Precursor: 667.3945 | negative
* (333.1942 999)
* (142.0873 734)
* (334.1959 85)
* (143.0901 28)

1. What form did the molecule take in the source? [2M-H]-
2. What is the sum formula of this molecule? C17H26N4O3
3. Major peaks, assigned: 333.1942 C17H25N4O3-, 142.0873 C7H12NO2-
4. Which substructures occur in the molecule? carboxylic acid; urea; piperidine; pyrazole
5. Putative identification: 1-{[(4-cyclobutyl-1-methyl-1H-pyrazol-5-yl)methyl]carbamoyl}-5-methylpiperidine-3-carboxylic acid
6. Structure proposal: CC1CC(C(=O)O)CN(C(=O)NCc2c(C3CCC3)cnn2C)C1
7. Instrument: Bruker timsTOF Pro 2
8. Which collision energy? stepped 20/40/60 eV
9. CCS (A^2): 255.4
